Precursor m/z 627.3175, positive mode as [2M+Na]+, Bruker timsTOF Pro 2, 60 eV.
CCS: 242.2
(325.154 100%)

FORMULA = C17H22N2O3
PRECURSOR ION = C34H44N4NaO6+
